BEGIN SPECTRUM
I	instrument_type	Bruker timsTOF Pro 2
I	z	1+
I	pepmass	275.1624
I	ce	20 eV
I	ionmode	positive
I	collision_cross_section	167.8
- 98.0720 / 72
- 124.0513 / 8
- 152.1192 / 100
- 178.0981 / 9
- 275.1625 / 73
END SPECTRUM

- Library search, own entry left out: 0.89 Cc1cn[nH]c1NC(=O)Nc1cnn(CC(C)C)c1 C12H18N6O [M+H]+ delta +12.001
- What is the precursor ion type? [M+H]+
- Molecular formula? C13H18N6O
- Proposed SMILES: Cn1ccc(NC(=O)Nc2cc(C3CCCC3)[nH]n2)n1
